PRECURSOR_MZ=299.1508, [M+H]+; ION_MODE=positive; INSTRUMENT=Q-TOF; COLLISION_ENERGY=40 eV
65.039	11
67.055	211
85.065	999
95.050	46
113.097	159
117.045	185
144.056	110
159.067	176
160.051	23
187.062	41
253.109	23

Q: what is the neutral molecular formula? C16H18N4O2
Suggested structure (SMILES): c1(-c2nccc3[nH]ccc23)noc(C2(OCC)CCCC2)n1
